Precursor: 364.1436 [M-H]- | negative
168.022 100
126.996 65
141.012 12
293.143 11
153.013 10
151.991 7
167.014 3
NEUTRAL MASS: 365.1506
CANDIDATE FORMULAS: C18H24ClN3O3 (+0.7 ppm), C14H22F3N5OS (+3.2 ppm), C11H26F3N5OS2 (-6.1 ppm), C13H22ClF2N7O (-9.2 ppm); 72 CHNOPSFCl formulas within 10 ppm
FORMULA: C18H24ClN3O3
PRECURSOR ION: C18H23ClN3O3-
SMILES: O=C(NCCCC1CCNCC1)C(=O)NC1COc2ccc(Cl)cc21
INSTRUMENT: Bruker timsTOF Pro 2
COLLISION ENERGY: 40 eV
CCS: 191.1
